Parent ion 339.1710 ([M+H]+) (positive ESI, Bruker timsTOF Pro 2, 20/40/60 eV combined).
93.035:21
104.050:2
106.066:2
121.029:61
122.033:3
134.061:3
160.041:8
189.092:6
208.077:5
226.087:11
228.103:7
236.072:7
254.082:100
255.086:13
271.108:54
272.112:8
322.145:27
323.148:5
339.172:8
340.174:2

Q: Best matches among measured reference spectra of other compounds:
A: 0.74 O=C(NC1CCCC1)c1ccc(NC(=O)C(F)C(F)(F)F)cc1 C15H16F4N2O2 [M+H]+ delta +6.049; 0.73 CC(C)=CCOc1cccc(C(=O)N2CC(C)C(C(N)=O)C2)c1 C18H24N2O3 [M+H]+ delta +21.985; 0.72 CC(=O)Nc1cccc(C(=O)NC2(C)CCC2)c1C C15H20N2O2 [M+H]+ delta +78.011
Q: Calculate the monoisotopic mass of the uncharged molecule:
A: 338.1630
Q: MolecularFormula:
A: C20H22N2O3
Q: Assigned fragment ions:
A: 322.145 C20H20NO3+; 271.108 C15H15N2O3+; 254.082 C15H12NO3+; 236.072 C15H10NO2+; 226.087 C14H12NO2+; 160.041 C9H6NO2+; 121.029 C7H5O2+; 93.035 C6H5O+
Q: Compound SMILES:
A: Cc1c(NC(=O)c2cccc(OC3CCCC3)c2)cccc1C(N)=O
